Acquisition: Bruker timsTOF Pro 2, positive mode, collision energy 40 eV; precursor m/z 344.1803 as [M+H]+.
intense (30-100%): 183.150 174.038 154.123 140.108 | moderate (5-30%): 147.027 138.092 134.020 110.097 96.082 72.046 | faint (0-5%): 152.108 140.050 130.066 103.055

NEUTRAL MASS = 343.1718
FORMULA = C19H25N3OS
RDBE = 9
GROUPS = amide; tertiary amine; benzene ring; piperidine; thiazole
SMILES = CN(C)C(=O)CC1CCN(Cc2ncc(-c3ccccc3)s2)CC1
